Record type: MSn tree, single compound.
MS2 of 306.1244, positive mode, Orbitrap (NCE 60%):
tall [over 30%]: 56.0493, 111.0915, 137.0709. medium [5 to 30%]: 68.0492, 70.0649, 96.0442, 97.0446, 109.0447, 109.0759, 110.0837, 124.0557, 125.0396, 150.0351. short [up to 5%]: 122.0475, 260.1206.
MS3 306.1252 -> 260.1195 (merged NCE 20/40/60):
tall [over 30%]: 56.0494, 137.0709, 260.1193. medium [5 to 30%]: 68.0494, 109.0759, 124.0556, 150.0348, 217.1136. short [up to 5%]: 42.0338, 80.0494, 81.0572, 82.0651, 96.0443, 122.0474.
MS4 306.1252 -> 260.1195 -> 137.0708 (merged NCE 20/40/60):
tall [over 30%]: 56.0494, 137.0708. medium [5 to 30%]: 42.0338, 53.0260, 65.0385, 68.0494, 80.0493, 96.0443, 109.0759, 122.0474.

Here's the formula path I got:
C15H17FN3O3+ -(CH2O2)-> C14H15FN3O+ -(C7H6FN)-> C7H9N2O+
Question: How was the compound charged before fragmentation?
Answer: [M+H]+
Question: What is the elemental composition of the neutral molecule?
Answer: C15H16FN3O3
Question: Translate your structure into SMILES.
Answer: Cc1nn(C)c(C)c1C(=O)NC(C(=O)O)c1ccccc1F
